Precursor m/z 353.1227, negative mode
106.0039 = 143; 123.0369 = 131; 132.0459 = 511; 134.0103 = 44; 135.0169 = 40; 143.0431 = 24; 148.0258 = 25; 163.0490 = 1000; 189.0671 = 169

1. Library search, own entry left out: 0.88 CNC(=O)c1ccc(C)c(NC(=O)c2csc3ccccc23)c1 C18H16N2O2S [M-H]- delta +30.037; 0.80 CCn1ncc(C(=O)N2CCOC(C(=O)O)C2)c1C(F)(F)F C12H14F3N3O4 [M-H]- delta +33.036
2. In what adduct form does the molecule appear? [M-H]-
3. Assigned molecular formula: C16H17F3N4O2
4. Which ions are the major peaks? 189.0671 C10H9N2O2-; 163.0490 C6H6F3N2-; 134.0103 C4HF3N2-; 132.0459 C8H6NO-; 123.0369 C6H4FN2-
5. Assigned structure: N(C)C(=O)c1ccc(C)c(NC(=O)c2cn(CC)nc2C(F)(F)F)c1
6. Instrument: Bruker timsTOF Pro 2
7. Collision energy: 40 eV
8. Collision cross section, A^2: 186.0
